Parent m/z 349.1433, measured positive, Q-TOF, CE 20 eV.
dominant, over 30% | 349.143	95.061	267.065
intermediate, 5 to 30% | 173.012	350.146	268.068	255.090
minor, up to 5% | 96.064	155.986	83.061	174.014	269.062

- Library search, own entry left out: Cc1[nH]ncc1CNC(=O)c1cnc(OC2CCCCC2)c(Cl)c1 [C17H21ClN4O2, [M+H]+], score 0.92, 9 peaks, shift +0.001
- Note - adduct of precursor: [M+H]+
- State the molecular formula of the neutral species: C17H21ClN4O2
- Can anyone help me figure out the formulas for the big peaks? 267.065 C11H12ClN4O2+, 255.090 C12H16ClN2O2+, 173.012 C6H6ClN2O2+, 155.986 C6H3ClNO2+, 95.061 C5H7N2+
- Functional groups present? amide; pyridine; imidazole; aryl chloride
- What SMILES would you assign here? Cc1[nH]cnc1CNC(=O)c1cnc(OC2CCCCC2)c(Cl)c1
